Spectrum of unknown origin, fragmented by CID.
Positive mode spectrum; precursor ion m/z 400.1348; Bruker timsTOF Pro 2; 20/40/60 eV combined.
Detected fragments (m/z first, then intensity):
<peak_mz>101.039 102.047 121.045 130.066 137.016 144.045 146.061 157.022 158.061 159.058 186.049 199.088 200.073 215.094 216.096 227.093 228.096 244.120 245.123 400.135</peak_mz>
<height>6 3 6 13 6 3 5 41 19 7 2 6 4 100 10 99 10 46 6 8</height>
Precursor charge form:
[M+H]+
What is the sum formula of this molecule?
C20H19ClFN5O
Contained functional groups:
secondary amine, benzene ring, pyrimidine, aryl fluoride, aryl chloride
Molecular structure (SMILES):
Cc1ccc2c(c1)c(=O)n(C)c1nnc(CNC(C)c3ccc(F)cc3Cl)n21
